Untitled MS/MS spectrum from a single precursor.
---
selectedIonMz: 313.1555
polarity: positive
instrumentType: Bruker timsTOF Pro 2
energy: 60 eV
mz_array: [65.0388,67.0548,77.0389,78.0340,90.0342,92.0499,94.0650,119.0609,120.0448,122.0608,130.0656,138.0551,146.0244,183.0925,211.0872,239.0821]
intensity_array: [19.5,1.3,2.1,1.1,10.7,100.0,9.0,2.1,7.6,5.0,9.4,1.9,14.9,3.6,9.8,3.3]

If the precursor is [M+H]+, then M = 313.1555 - 1.0073 = 312.1482 Da.
Got 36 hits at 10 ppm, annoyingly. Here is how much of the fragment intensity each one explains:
C18H20N2O3 +2.7 ppm, 100%
C12H21N6O2P +6.0 ppm, 98%
C11H17FN8O2 +7.6 ppm, 100%
Result: C18H20N2O3 (+2.7 ppm, RDBE 10). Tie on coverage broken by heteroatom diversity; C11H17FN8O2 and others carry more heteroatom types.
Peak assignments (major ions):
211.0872 C13H11N2O+, loss of C5H10O2
130.0656 C9H8N+, loss of C9H13NO3
122.0608 C7H8NO+, loss of C11H13NO2
120.0448 C7H6NO+, loss of C11H15NO2
94.0650 C6H8N+, loss of C12H13NO3
92.0499 C6H6N+, loss of C12H15NO3
90.0342 C6H4N+, loss of C12H17NO3
Compound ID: ethyl 2-(N-ethyl-5-methylpyridine-3-amido)benzoate; molecular formula C18H20N2O3; SMILES CCOC(=O)c1ccccc1N(CC)C(=O)c1cncc(C)c1
